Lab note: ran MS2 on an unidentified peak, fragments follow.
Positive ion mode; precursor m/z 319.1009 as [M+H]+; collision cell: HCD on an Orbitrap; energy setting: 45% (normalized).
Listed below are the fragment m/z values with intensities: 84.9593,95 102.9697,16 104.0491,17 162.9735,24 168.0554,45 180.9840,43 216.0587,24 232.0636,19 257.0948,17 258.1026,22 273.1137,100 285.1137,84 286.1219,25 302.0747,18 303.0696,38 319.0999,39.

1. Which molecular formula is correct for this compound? C18H14N4S
2. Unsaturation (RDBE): 14
3. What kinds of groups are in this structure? aniline nitrogen, nitrile, thioether, benzene ring, pyrimidine
4. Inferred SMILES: CSc1nc(-c2ccccc2)nc(Nc2ccccc2)c1C#N
5. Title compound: 4-anilino-6-(methylsulfanyl)-2-phenyl-5-pyrimidinecarbonitrile
